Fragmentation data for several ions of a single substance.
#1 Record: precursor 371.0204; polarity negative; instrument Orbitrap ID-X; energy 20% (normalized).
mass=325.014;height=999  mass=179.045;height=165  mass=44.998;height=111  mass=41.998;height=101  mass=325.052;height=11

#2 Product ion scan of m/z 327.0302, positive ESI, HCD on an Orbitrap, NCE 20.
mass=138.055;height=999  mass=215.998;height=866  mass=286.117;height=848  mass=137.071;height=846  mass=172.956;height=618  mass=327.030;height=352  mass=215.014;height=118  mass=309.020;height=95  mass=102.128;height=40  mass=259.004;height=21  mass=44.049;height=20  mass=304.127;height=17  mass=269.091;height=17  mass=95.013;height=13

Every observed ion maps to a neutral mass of 326.0222 from 371.0204 as [M+HCOO]-; 326.0229 from 327.0302 as [M+H]+.
Question: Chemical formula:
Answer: C14H12Cl2N2O3
Question: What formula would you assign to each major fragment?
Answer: from the [M+HCOO]- precursor, 325.014 C14H11Cl2N2O3-; 41.998 CNO-
Question: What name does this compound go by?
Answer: N-(2-{[(2,4-dichlorophenyl)carbonyl]amino}ethyl)furan-2-carboxamide
Question: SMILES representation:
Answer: O=C(NCCNC(=O)c1ccc(Cl)cc1Cl)c1ccco1
